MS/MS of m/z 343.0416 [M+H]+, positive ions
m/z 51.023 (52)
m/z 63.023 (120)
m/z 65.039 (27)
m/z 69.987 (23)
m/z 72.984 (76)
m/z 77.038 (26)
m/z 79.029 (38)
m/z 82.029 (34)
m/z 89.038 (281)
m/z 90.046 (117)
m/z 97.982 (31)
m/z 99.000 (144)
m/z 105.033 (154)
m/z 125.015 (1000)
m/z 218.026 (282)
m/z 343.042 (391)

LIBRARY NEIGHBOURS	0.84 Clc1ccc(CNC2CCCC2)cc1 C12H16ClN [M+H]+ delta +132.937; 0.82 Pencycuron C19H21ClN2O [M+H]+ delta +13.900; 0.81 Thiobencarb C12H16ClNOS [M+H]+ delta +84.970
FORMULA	C16H11ClN4OS
FRAGMENTS	218.026 C9H6N4OS+; 125.015 C7H6Cl+; 89.038 C7H5+
GROUPS	thioether, benzene ring, furan, aryl chloride
SMILES	Clc1cccc(CSc2nnc3ccc(-c4ccco4)nn23)c1
INSTRUMENT	Orbitrap ID-X, MSn scans merged into one pseudo-MS2
COLLISION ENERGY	stepped or merged NCE 20/40/45/60
